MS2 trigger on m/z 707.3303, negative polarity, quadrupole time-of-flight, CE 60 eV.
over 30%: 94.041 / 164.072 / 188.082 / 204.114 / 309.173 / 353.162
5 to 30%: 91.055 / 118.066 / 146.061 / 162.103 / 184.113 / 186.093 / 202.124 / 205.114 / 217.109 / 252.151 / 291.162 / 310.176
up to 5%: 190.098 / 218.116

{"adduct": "[2M-H]-", "formula": "C19H22N4O3", "precursor_ion": "C38H43N8O6-", "smiles": "O=C(O)CN(Cc1ccccc1)C(=O)C1CCN(c2cnccn2)CC1"}
